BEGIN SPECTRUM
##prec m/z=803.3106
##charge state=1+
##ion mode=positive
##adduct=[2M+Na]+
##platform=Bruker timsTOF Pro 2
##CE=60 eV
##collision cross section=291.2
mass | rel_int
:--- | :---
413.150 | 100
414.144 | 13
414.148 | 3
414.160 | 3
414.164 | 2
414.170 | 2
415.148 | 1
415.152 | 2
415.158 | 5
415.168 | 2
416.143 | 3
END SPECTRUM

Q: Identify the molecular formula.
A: C20H26N2O4S
